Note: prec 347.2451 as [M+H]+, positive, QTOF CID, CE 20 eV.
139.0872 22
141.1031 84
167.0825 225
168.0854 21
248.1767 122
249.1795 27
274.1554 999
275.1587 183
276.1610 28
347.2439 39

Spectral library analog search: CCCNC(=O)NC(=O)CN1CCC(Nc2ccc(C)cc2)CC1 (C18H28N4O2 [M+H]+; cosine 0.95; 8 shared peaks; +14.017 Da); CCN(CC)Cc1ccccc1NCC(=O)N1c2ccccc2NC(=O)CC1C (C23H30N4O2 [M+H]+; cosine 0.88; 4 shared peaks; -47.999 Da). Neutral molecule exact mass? 346.2369. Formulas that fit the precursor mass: C17H35N2O3P (-2.0 ppm), C19H30N4O2 (+2.7 ppm), C14H28F2N8 (-7.7 ppm), C17H29F3N4 (+9.8 ppm); 16 CHNOPSFCl formulas within 10 ppm. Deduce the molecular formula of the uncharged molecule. C19H30N4O2. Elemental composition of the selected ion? C19H31N4O2+. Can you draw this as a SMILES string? C(C(=O)NC(=O)NC(C)(C)C)N1CCC(Nc2ccc(C)cc2)CC1.
